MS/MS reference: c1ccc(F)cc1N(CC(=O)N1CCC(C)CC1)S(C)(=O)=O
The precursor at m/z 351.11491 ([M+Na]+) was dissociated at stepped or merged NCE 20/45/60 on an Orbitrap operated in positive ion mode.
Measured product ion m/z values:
> 111.05503 [11]
> 121.08594 [5]
> 135.04367 [24]
> 149.08081 [20]
> 164.08138 [5]
> 232.13211 [7]
> 272.12884 [10]
> 351.11295 [100]
